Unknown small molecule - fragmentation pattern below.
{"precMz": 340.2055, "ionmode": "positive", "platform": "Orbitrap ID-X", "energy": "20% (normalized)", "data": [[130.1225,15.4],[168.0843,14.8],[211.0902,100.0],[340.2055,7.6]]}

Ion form [M+H]+; neutral M computed as 340.2055 - 1.0073 = 339.1982.
Neutral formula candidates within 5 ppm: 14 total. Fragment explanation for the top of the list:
C17H29N3O2S +0.5 ppm, 100%
C16H31ClFNO3 +1.7 ppm, 89%
C12H30ClN7S +3.0 ppm, 77%
C12H24F3N7O -3.6 ppm, 12%
Anyone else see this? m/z 168.0843 fits C9H14NS+ from C17H29N3O2S but nothing from C16H31ClFNO3.
Consensus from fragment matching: C17H29N3O2S (+0.5 ppm error, RDBE 5).
Going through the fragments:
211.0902 C10H15N2OS+, loss of C7H15NO
168.0843 C9H14NS+, loss of C8H16N2O2
130.1225 C7H16NO+, loss of C10H14N2OS
Give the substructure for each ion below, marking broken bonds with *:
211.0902 *C(=O)NC(C)c1nc(C(C)(C)C)cs1
168.0843 *C(C)c1nc(C(C)(C)C)cs1
130.1225 *N(C)CC1CCOCC1
Our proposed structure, CC(C)(C)c1csc(C(C)NC(=O)N(C)CC2CCOCC2)n1, matches the formula C17H29N3O2S.
